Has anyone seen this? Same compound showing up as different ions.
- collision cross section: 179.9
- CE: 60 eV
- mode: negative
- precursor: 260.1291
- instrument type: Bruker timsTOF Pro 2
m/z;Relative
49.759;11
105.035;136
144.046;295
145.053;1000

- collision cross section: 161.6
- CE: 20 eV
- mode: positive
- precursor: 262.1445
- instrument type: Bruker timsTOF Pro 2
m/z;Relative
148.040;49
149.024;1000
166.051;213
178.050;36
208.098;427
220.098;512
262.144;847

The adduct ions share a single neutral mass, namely 261.1364 from 260.1291 as [M-H]-, 261.1372 from 262.1445 as [M+H]+.
{"formula": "C15H19NO3", "fragments": "from the [M+H]+ precursor, 220.098 C12H14NO3+, 208.098 C11H14NO3+, 166.051 C8H8NO3+, 149.024 C8H5O3+, 148.040 C8H6NO2+", "smiles": "CC(C)N(C(=O)c1cccc(C(=O)O)c1)C1CCC1"}
